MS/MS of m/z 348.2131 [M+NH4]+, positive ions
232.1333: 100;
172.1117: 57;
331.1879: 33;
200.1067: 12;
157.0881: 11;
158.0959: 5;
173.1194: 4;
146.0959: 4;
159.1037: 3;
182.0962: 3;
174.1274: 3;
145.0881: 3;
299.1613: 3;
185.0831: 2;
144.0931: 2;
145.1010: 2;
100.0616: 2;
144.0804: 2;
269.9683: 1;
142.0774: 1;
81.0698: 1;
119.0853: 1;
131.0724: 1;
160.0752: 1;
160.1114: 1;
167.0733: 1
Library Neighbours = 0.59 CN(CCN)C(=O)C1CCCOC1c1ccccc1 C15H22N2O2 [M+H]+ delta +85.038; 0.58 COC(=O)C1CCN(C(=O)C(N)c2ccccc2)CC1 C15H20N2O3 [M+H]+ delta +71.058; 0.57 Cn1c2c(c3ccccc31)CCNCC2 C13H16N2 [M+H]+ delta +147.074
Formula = C16H22N6O2
Fragments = 331.1879 C16H23N6O2+; 232.1333 C14H18NO2+; 172.1117 C12H14N+
Groups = methoxy, carbamate, benzene ring
Smiles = COC(=O)N1CCCC(Nc2nnn(C)n2)c2cc(C)cc(C)c21
Name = methyl 7,9-dimethyl-5-((2-methyl-2H-tetrazol-5-yl)amino)-2,3,4,5-tetrahydro-1H-benzo[b]azepine-1-carboxylate
Instrument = Orbitrap ID-X
Collision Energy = stepped or merged NCE 15/20/60
